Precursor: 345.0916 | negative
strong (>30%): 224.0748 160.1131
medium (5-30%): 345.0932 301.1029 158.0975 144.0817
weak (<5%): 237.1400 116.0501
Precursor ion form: [M-H]-. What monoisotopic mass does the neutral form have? 346.0987. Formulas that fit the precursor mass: C17H18N2O4S (+0.4 ppm), C16H23ClO4S (-4.9 ppm), C13H14N8O2S (+8.2 ppm), C10H18ClF3N6S (+10.0 ppm); 92 CHNOPSFCl formulas within 10 ppm. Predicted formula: C17H18N2O4S. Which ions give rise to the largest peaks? 301.1029 C16H17N2O2S-; 224.0748 C11H14NO2S-; 160.1131 C11H14N-; 158.0975 C11H12N-; 144.0817 C10H10N-; 116.0501 C8H6N-. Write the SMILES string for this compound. CC(C)C1CN(S(=O)(=O)c2cc(C(=O)O)ccn2)c2ccccc21. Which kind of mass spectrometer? Bruker timsTOF Pro 2. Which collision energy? 20/40/60 eV combined. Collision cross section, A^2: 181.1.
